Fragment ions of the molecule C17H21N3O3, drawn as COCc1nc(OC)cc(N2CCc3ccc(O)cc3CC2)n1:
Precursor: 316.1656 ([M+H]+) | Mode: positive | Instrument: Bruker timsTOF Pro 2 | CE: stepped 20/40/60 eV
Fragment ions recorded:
major:
316.1664
moderate:
127.0548 145.0654 151.0747 162.0919 284.1401
minor:
82.0297 105.0705 117.0702 133.0643
